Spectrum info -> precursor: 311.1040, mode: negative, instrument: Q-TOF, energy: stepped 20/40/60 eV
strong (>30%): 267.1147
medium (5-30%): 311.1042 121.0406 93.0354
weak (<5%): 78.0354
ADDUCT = [M-H]-
FORMULA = C17H16N2O4
NEUTRAL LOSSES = CO2 (carbon dioxide) to 267.1147
SMILES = O=C(NC1CCCOc2ccccc21)c1ccc(C(=O)O)nc1
